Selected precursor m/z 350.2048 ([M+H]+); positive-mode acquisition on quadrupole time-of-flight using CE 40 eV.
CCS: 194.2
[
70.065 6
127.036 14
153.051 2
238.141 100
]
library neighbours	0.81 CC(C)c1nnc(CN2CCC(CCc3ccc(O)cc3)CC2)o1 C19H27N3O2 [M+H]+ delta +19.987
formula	C19H25F2N3O
smiles	o1c(CN2CCC(CCc3ccc(F)cc3F)CC2)nnc1C(C)C
